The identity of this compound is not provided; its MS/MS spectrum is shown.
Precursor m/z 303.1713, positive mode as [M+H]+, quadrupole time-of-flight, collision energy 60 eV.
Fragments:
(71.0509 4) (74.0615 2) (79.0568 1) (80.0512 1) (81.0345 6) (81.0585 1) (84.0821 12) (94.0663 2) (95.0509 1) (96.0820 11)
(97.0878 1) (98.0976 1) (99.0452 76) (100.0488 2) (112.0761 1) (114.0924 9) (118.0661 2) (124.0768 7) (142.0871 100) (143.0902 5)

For [M+H]+ the neutral molecule weighs 303.1713 - 1.0073 = 302.1640.
My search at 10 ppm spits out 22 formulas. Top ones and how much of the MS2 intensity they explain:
C17H22N2O3 +3.2 ppm, 87%
C11H23N6O2P +6.7 ppm, 88%
C14H26N2O3S -7.9 ppm, 88%
C10H19FN8O2 +8.4 ppm, 88%
Fragment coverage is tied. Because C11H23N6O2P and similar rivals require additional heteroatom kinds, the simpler C17H22N2O3 is chosen (+3.2 ppm; RDBE 8).
Given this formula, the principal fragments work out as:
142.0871 C7H12NO2+, loss of C10H11NO
114.0924 C6H12NO+, loss of C11H11NO2
99.0452 C5H7O2+, loss of C12H16N2O
96.0820 C6H10N+, loss of C11H13NO3
84.0821 C5H10N+, loss of C12H13NO3; tetrahydropyridinium (piperidine type)
Which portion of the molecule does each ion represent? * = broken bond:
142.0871 *CN1CCCC(C(=O)O)C1
114.0924 *C(=O)C1CCCN(*)C1
96.0820 *CN1CCCC(*)C1
84.0821 *C1CCCN(*)C1
Hence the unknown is O=C(O)C1CCCN(CC(=O)N2CCCc3ccccc32)C1, corresponding to C17H22N2O3.
